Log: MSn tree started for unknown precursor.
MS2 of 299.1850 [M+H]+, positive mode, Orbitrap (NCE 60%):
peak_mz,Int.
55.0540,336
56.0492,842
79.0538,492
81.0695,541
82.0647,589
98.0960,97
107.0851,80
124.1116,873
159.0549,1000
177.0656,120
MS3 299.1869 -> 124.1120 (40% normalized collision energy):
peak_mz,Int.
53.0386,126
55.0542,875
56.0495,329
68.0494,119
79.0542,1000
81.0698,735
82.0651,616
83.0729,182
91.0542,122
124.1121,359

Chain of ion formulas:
C17H23N4O+ -(C9H9N3O)-> C8H14N+
Which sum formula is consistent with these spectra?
C17H22N4O
Elucidated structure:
Cn1nc(C(=O)NC2CC3CCCC(C2)N3)c2ccccc21
